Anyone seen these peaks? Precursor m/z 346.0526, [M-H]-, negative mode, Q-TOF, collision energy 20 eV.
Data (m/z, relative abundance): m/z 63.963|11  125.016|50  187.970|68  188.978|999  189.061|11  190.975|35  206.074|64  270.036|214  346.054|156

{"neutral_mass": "347.0594", "precursor_ion": "C14H17ClNO5S-", "formula": "C14H18ClNO5S", "smiles": "COCC1(C(=O)O)CCCN1S(=O)(=O)c1ccc(Cl)c(C)c1"}
